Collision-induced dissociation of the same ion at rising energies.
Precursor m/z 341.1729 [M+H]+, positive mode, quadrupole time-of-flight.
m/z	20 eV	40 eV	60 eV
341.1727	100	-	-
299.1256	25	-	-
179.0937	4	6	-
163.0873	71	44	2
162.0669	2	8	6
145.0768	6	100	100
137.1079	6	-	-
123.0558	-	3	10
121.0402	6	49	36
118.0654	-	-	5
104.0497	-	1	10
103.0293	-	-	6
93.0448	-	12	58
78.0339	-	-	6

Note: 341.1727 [C17H21N6O2+] is the top peak at low CE, replaced by 145.0768 [C9H9N2+] once the energy is high.
fragments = 299.1256 C14H15N6O2+; 163.0873 C9H11N2O+; 145.0768 C9H9N2+; 123.0558 C6H7N2O+; 121.0402 C6H5N2O+; 93.0448 C5H5N2+
formula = C17H20N6O2
smiles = CC(C)Nc1ncccc1C(=O)NCCc1nnc(-c2ccco2)[nH]1
